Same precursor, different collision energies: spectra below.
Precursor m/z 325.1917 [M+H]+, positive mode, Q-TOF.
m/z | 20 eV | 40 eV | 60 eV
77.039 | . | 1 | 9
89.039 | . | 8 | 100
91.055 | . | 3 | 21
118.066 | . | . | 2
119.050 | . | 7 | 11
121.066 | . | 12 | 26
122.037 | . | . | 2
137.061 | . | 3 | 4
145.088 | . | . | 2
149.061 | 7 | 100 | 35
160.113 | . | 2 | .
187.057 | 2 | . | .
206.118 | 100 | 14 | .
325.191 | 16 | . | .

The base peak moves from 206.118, C12H16NO2+, at the lowest energy to 89.039, C7H5+, at the highest.
Question: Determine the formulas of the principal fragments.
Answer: 206.118 C12H16NO2+, 149.061 C9H9O2+, 121.066 C8H9O+, 119.050 C8H7O+, 91.055 C7H7+, 89.039 C7H5+
Question: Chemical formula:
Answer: C20H24N2O2
Question: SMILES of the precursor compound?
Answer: C1Cc2ccccc2N1C(C)CNC(=O)c1cccc(COC)c1
